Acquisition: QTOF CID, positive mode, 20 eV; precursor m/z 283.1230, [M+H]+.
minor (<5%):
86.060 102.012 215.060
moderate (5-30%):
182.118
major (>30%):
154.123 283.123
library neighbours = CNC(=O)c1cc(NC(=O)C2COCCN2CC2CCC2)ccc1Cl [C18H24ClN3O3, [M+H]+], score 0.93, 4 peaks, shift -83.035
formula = C12H18N4O2S
precursor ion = C12H19N4O2S+
rdbe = 6
name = 2-(2-cyclobutylmorpholin-4-yl)-N-(1,3,4-thiadiazol-2-yl)acetamide
smiles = O=C(CN1CCOC(C2CCC2)C1)Nc1nncs1
